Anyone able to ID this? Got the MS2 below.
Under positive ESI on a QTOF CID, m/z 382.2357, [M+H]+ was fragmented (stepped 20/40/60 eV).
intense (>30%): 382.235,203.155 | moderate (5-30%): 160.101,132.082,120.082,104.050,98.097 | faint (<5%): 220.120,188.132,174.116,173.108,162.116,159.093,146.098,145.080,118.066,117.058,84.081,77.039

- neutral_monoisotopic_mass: 381.2277
- Which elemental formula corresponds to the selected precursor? C20H28N7O+
- What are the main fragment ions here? 203.155 C13H19N2+, 160.101 C10H12N2+, 132.082 C9H10N+, 104.050 C7H6N+, 98.097 C6H12N+
- Fragment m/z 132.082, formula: C9H10N+
- Fragment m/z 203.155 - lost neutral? C7H9N5O
- Do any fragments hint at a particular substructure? 77.039 = phenyl
- Assigned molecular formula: C20H27N7O
- Degree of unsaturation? 11
- What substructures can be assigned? methoxy; tertiary amine; aniline nitrogen; benzene ring; piperazine; pyrimidine
- Structure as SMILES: C(C(C)Nc1cc(COC)nc2ncnn12)N1CCN(c2ccccc2)CC1
